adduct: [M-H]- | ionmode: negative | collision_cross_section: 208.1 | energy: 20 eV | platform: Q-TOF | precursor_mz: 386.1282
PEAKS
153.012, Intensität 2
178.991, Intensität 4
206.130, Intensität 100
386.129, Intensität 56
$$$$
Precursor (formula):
C20H21ClN3O3-
Assignment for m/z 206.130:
C11H16N3O-
Predicted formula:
C20H22ClN3O3
Identify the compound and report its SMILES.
CC1CN(c2ccc(NC(=O)C3Cc4cc(Cl)ccc4O3)cn2)CC(C)O1
